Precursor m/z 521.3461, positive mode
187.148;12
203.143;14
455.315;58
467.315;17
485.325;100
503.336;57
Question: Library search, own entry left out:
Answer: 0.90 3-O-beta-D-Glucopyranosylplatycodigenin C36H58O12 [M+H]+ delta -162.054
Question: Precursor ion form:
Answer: [M+H]+
Question: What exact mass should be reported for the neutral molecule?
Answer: 520.3400
Question: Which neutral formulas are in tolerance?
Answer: C31H47ClF2N2 (-1.5 ppm), C30H48O7 (-2.3 ppm), C22H40F4N10 (+2.8 ppm); 54 CHNOPSFCl formulas within 5 ppm
Question: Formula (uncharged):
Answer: C30H48O7
Question: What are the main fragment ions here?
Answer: 503.336 C30H47O6+; 485.325 C30H45O5+; 455.315 C29H43O4+
Question: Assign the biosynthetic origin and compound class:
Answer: Terpenoids; Triterpenoids
Question: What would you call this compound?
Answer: Platicodigenin
Question: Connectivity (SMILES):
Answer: CC1(C)CCC2(C(=O)O)C(O)CC3(C)C(=CCC4C5(C)CC(O)C(O)C(CO)(CO)C5CCC43C)C2C1
Question: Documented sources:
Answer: Platycodon grandiflorus
Question: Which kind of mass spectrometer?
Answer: Orbitrap ID-X
Question: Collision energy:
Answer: 15% (normalized)
